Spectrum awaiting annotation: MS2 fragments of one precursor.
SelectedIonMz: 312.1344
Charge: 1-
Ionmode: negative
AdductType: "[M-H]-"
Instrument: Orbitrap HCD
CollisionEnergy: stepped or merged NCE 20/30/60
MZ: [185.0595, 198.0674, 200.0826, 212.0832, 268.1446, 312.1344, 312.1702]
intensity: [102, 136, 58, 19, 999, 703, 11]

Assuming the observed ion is [M-H]-, M is 312.1344 + 1.0073 = 313.1417 Da.
Exam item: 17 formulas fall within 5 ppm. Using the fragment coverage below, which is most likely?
C13H23F3NO2P -0.6 ppm, 99%
C9H23N5O5S -1.0 ppm, 100%
C10H16FN9O2 +1.8 ppm, 100%
C17H19N3O3 -3.1 ppm, 100%
C8H21FN7O3P -3.4 ppm, 92%
Candidate C17H19N3O3 preferred (-3.1 ppm, RDBE 10); candidates such as C9H23N5O5S achieve the same coverage only with more heteroatom kinds.
Which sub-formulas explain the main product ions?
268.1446 C16H18N3O-, loss of carbon dioxide (CO2)
200.0826 C11H10N3O-, loss of C6H8O2
198.0674 C11H8N3O-, loss of C6H10O2
185.0595 C10H7N3O-, loss of C7H11O2
This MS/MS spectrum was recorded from C1C(C(=O)O)CCCN1c1cc(-c2ccc(OC)cc2)ncn1, which has the formula C17H19N3O3.
Note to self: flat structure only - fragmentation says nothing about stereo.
